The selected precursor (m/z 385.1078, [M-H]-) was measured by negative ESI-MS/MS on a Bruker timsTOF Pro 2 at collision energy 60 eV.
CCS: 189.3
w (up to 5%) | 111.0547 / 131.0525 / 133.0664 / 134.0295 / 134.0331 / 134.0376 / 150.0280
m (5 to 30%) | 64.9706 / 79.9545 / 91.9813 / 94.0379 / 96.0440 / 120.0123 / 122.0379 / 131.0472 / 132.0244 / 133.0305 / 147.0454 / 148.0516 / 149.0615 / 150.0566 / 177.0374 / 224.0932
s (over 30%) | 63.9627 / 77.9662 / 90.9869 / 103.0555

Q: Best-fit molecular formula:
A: C16H22N2O7S
Q: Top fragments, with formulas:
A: 103.0555 C8H7-, 90.9869 C2H3O2S-, 63.9627 O2S-
Q: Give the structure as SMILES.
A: COc1ccc(C(CC(=O)O)NC(=O)CN2CCCS2(=O)=O)cc1OC
